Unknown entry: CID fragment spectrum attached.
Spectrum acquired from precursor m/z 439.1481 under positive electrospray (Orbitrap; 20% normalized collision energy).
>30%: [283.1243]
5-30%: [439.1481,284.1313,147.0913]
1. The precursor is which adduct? [M+H]+
2. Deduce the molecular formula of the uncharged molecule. C24H23FN2O3S
3. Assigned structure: Cc1ccc(S(=O)(=O)N2CCCc3cc(NC(=O)Cc4ccc(F)cc4)ccc32)cc1
